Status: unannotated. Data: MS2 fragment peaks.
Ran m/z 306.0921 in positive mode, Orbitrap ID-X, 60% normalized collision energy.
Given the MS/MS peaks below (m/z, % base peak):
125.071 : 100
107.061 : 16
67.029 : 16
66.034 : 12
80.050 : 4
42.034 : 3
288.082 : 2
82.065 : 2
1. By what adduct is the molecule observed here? [M+H]+
2. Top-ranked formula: C14H15N3O3S
3. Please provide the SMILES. Cc1cc(C)nc(C(=O)Nc2ccc(S(C)(=O)=O)cc2)n1
